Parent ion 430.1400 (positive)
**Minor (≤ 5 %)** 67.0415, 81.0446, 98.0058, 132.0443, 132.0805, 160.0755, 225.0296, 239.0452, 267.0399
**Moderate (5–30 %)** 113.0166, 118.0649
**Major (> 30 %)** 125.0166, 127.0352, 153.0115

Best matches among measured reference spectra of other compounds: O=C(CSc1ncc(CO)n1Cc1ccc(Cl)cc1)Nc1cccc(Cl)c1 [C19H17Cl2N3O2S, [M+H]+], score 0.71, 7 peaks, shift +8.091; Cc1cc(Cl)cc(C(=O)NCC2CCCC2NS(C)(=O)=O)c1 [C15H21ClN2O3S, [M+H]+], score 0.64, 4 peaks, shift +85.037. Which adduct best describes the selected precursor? [M+H]+. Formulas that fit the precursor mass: C13H24FN5O8S (-0.6 ppm), C22H21F2N3O2S (+1.1 ppm), C16H29ClNO8P (+1.8 ppm), C14H25F5NO6P (-2.9 ppm); 99 CHNOPSFCl formulas within 5 ppm. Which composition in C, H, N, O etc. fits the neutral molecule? C22H21F2N3O2S. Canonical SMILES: O=C(CSc1ncc(CO)n1Cc1c(F)cccc1F)N1CCCc2ccccc21. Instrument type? Orbitrap ID-X. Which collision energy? 60% (normalized).
